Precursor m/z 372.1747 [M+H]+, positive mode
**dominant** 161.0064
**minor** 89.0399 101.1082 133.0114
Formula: C20H25N3O2S
Precursor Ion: C20H26N3O2S+
Smiles: CN1CCN(C(=O)C2CCN(C(=O)c3csc4ccccc34)CC2)CC1
Name: 1-[1-(1-benzothiophene-3-carbonyl)piperidine-4-carbonyl]-4-methylpiperazine
Instrument: Bruker timsTOF Pro 2
Collision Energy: 40 eV
Ccs: 184.2
